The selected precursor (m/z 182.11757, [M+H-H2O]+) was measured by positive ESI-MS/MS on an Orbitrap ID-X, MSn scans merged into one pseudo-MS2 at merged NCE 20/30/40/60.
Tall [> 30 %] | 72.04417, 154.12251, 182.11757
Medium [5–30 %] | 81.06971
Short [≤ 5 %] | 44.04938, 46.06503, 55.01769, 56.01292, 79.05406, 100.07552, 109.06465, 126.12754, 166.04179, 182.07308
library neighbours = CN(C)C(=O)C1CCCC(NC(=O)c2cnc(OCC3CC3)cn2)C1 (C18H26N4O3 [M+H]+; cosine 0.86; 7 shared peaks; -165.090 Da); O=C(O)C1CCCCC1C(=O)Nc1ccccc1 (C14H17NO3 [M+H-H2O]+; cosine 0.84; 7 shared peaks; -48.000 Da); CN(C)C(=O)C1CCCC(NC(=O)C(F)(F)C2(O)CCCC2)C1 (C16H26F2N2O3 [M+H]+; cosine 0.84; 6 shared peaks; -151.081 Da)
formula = C10H17NO3
rdbe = 3
groups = carboxylic acid; amide
smiles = C1CC(C(=O)N(C)C)CCC1C(=O)O
name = 4-(dimethylcarbamoyl)cyclohexane-1-carboxylic acid
